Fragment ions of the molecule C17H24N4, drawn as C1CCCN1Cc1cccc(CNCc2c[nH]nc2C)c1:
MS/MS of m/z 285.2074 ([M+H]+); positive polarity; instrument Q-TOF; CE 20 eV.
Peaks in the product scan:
1) pico 95.0605 intens. 8 = C5H7N2+
2) pico 105.0702 intens. 15 = C8H9+
3) pico 185.1080 intens. 5 = C12H13N2+
4) pico 191.1549 intens. 55 = C12H19N2+
5) pico 214.1345 intens. 22 = C13H16N3+
6) pico 285.2081 intens. 100 = C17H25N4+
